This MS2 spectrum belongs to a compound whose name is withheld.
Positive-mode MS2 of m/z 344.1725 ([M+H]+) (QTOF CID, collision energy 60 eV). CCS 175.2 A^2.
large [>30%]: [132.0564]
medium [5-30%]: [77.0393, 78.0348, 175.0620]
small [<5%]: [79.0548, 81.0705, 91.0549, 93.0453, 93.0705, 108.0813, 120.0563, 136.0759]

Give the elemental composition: C17H21N5O3. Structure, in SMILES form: COC(=O)C1CC12CCN(C(=O)NCc1nnc3ccccn13)CC2.
